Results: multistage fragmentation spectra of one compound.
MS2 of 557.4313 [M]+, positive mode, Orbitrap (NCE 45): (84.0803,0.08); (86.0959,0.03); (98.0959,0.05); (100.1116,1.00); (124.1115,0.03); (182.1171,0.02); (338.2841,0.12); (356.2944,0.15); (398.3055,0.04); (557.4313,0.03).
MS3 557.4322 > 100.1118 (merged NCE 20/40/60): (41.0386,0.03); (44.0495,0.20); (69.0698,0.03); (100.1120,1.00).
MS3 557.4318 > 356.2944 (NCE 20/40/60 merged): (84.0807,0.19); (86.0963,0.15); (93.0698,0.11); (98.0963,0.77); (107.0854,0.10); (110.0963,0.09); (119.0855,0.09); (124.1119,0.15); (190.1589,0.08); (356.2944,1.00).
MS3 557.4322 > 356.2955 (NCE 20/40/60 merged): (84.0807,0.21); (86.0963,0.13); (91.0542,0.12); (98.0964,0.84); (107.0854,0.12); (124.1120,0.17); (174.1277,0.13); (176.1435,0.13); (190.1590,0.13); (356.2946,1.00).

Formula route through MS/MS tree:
C34H57N2O4+ -(C28H43NO4)-> C6H14N+
C34H57N2O4+ -(C10H19NO3)-> C24H38NO+
C34H57N2O4+ -(C10H19NO3)-> C24H38NO+
State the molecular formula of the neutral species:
C34H57N2O4+
Identify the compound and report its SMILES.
C1(N2CCCCC2)CC2(C)C(CCC3C2CCC2(C)C3CC([N+]3(C)CCCCC3)C2OC(C)=O)CC1OC(C)=O
State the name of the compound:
Vecuronium
